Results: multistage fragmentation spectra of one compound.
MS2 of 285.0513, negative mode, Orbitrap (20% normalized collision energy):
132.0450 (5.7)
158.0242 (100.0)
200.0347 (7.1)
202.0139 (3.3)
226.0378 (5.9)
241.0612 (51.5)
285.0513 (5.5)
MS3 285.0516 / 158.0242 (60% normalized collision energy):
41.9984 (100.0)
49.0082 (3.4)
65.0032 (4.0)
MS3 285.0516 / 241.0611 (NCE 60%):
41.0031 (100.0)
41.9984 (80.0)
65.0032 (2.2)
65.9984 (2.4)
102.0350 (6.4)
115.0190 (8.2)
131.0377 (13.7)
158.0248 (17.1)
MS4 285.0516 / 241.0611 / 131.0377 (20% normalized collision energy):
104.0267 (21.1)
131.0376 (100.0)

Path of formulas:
C14H9N2O5-, minus C5H5NO3 gives C9H4NO2-
C14H9N2O5-, minus CO2 gives C13H9N2O3-, minus C5H4NO2 gives C8H5NO-
- Precursor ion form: [M-H]-
- Formula: C14H10N2O5
- Candidate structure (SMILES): Cc1cc(C(=O)Nc2ccc3oc(C(=O)O)cc3c2)on1
